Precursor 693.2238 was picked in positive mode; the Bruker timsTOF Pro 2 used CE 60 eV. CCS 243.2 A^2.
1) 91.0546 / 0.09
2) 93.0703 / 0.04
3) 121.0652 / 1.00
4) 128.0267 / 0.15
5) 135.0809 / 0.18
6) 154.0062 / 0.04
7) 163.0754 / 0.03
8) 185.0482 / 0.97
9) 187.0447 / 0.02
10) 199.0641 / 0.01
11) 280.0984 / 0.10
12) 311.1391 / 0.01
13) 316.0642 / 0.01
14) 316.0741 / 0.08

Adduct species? [2M+H]+. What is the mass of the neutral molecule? 346.1084. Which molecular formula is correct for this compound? C18H19ClN2O3. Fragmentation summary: 185.0482 C8H10ClN2O+; 135.0809 C9H11O+; 128.0267 C6H7ClN+; 121.0652 C8H9O+; 91.0546 C7H7+. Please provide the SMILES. CNC(=O)c1ccc(Cl)c(NC(=O)CCc2ccccc2OC)c1. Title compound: 4-chloro-3-[3-(2-methoxyphenyl)propanamido]-N-methylbenzamide.
